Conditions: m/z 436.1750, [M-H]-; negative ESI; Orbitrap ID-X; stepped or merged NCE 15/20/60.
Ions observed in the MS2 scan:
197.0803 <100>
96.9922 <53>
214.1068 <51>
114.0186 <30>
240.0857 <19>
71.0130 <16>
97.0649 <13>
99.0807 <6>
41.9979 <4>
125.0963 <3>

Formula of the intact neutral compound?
C25H27NO6
Can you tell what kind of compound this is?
Amino acids, peptides, and analogues
What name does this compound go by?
Fmoc-Asp(OcHex)-OH
Resolved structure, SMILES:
O=C(CC(NC(=O)OCC1c2ccccc2-c2ccccc21)C(=O)O)OC1CCCCC1
